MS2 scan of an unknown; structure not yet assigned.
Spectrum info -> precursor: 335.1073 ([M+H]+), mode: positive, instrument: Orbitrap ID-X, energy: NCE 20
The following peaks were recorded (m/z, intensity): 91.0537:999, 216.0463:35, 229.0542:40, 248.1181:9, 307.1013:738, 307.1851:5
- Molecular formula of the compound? C17H14N6S
- What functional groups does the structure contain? benzene ring, thiazole
- Write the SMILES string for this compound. c1ccc(CNc2nc(-c3cccc(-n4cnnn4)c3)cs2)cc1
